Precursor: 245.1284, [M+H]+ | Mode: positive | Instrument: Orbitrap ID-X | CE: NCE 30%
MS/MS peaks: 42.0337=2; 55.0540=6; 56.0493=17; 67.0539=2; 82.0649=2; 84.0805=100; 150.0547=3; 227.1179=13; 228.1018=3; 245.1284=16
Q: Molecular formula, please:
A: C14H16N2O2
Q: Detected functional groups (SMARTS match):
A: carboxylic acid, secondary amine, benzene ring, indole, piperidine
Q: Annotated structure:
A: O=C(O)c1ccc2[nH]cc(C3CCNCC3)c2c1
